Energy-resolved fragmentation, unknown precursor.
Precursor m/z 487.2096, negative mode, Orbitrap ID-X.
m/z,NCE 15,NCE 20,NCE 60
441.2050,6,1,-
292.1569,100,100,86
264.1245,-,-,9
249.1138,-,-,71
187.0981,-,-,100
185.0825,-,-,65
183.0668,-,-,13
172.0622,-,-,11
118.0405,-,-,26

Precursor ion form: [M+HCOO]-
Formula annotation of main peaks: 292.1569 C17H18N5-; 118.0405 C6H4N3-
Based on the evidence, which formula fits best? C25H26N6O2
Any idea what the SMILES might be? COc1ccc(NC(=O)N2CCC3(C2)Nc2cccnc2N=C3NCc2ccccc2)cc1
